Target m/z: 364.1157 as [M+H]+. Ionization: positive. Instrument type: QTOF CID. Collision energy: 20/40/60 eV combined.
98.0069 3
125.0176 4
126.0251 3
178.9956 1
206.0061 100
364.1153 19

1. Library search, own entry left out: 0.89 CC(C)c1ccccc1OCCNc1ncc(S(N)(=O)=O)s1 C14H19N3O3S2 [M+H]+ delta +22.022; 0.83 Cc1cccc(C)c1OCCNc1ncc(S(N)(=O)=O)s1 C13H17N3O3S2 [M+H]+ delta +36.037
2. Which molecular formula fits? C17H21N3O2S2
3. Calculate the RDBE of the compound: 9
4. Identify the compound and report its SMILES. c1(C)nc(N2CC=C(c3cc(C)cc(C)c3)CC2)sc1S(N)(=O)=O
